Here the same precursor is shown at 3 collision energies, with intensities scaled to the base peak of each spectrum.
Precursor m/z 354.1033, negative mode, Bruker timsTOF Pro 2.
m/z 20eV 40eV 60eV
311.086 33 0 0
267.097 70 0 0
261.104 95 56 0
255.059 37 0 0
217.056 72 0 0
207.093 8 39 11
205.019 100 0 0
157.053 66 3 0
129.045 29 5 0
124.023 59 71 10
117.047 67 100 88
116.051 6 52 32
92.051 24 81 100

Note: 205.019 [C8H5N4OS-] is the top peak at low CE, replaced by 92.051 [C6H6N-] once the energy is high.
1. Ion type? [M-H]-
2. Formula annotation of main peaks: 217.056 C10H9N4S-; 205.019 C8H5N4OS-; 157.053 C8H5N4-; 116.051 C8H6N-; 92.051 C6H6N-
3. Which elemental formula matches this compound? C17H17N5O2S
4. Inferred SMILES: c1(NC(=O)C(C)S(=O)Cc2nnnn2-c2ccccc2)ccccc1
